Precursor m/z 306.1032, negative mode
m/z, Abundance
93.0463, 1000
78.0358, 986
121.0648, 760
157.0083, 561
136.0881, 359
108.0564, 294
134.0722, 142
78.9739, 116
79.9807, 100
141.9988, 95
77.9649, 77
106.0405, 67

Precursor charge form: [M-H]-. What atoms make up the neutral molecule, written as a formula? C13H17N5O2S. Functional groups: sulfonamide, pyridine, piperidine. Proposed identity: 3-{[4-(5-methyl-1H-1,2,4-triazol-3-yl)piperidin-1-yl]sulfonyl}pyridine. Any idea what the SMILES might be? Cc1nc(C2CCN(S(=O)(=O)c3cccnc3)CC2)n[nH]1. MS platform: Bruker timsTOF Pro 2. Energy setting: 60 eV. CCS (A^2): 167.6.
